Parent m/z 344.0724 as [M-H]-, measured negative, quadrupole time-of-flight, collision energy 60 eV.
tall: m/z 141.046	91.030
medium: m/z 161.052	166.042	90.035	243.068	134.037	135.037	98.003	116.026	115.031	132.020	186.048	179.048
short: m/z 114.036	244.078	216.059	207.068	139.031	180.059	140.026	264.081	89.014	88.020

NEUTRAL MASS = 345.0793
PRECURSOR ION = C16H12ClFN5O-
FRAGMENTS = 161.052 C9H6FN2-, 141.046 C9H5N2-, 134.037 C6H4N3O-, 132.020 C6H2N3O-, 116.026 C6H2N3-, 91.030 C5H3N2-
FORMULA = C16H13ClFN5O
RDBE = 12
GROUPS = amide; aniline nitrogen; benzene ring; pyridine; imidazole; aryl fluoride; aryl chloride
SMILES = NC(=O)c1cnc(NCc2ccc(-n3ccnc3)c(F)c2)c(Cl)c1
NAME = 5-chloro-6-({[3-fluoro-4-(1H-imidazol-1-yl)phenyl]methyl}amino)pyridine-3-carboxamide
